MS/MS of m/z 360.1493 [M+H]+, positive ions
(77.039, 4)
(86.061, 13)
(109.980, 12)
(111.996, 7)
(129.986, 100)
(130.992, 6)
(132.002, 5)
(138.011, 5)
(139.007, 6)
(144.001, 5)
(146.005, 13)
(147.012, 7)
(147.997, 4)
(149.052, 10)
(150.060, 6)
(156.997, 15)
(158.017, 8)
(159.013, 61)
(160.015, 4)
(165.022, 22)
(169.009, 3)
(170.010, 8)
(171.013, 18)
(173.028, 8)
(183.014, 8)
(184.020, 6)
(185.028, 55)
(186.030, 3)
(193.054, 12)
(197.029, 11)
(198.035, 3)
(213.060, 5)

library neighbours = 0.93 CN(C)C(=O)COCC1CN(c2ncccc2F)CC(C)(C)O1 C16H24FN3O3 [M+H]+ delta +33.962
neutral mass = 359.1412
candidate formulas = C17H21N5O2S (+1.2 ppm), C16H23ClFN3O3 (+2.3 ppm), C12H16F3N9O (-2.7 ppm), C9H20ClF2N9O2 (+6.6 ppm); 70 CHNOPSFCl formulas within 10 ppm
formula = C16H23ClFN3O3
precursor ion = C16H24ClFN3O3+
smiles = CN(C)C(=O)COCC1CN(c2ncc(Cl)cc2F)CC(C)(C)O1
name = 2-{[4-(5-chloro-3-fluoropyridin-2-yl)-6,6-dimethylmorpholin-2-yl]methoxy}-N,N-dimethylacetamide
instrument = Bruker timsTOF Pro 2
collision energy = 60 eV
ccs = 177.8
